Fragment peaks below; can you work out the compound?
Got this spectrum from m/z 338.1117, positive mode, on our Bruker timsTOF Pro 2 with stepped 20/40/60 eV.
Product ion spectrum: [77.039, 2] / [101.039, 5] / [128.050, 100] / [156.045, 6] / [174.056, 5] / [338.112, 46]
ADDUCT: [M+H]+
FORMULA: C16H14F3N3O2
SMILES: NC(=O)C1CN(C(=O)c2ccc3ccccc3n2)CC1C(F)(F)F
NAME: (3S,4S)-1-(quinoline-2-carbonyl)-4-(trifluoromethyl)pyrrolidine-3-carboxamide
